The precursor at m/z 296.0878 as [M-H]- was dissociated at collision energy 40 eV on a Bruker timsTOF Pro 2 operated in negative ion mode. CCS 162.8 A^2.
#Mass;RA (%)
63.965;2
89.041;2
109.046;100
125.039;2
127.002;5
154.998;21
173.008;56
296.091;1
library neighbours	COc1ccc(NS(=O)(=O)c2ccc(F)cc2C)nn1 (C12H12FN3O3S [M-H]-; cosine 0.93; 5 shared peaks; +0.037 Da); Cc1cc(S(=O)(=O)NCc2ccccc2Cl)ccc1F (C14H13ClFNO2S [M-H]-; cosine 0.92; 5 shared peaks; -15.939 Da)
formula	C13H16FN3O2S
fragments	173.008 C7H6FO2S-; 154.998 C7H4FOS-; 127.002 C6H4FS-; 109.046 C7H6F-
smiles	Cc1cc(F)ccc1S(=O)(=O)Nc1c(C)nn(C)c1C
